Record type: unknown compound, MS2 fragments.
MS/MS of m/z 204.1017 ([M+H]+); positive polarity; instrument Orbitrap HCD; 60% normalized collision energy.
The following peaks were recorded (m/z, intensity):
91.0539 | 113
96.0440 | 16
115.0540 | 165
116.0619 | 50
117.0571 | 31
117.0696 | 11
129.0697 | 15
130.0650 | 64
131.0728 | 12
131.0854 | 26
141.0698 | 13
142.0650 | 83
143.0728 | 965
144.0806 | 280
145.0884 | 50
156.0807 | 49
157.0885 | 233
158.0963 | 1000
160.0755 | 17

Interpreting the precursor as [M+H]+ gives M = 204.1017 - 1.0073, i.e. 203.0944 Da.
Mass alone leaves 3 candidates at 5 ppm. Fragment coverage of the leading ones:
C12H13NO2 -1.0 ppm, 100%
C7H14ClN5 +3.2 ppm, 0%
C5H13N7S -4.4 ppm, 0%
Discriminating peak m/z 158.0963: C12H13NO2 explains as C11H12N+; C7H14ClN5 has no candidate.
Fragment-based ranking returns C12H13NO2; error = -1.0 ppm, RDBE = 7.
Sub-formulas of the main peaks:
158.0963 C11H12N+, loss of formic acid (or H2O + CO) (CH2O2)
157.0885 C11H11N+, loss of CH3O2
156.0807 C11H10N+, loss of CH4O2
145.0884 C10H11N+, loss of C2H3O2
144.0806 C10H10N+, loss of acetic acid (C2H4O2)
143.0728 C10H9N+, loss of C2H5O2
142.0650 C10H8N+, loss of C2H6O2
130.0650 C9H8N+, loss of C3H6O2; indolylmethyl (quinolinium)
115.0540 C9H7+, loss of C3H7NO2
We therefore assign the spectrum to c12cc(C)ccc1[nH]c(C)c2CC(=O)O, a compound of formula C12H13NO2.
